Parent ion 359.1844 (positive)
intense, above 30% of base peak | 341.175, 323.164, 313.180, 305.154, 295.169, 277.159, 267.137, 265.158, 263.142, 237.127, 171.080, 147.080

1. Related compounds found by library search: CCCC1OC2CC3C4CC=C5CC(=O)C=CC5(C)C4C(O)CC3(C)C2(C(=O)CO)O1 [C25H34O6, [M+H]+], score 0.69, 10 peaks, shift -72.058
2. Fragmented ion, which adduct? [M+H]+
3. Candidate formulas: C22H27FOS (+1.3 ppm), C14H23FN6O4 (+1.8 ppm), C21H26O5 (-2.5 ppm), C17H22F4N4 (-2.6 ppm), C25H26S (+4.5 ppm); 31 CHNOPSFCl formulas within 5 ppm
4. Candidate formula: C21H26O5
5. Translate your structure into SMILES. C1(O)(C(=O)CO)CCC2C3CCC4=CC(=O)C=CC4(C)C3C(=O)CC21C
6. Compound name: prednisone
7. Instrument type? Orbitrap ID-X
8. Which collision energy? NCE 20
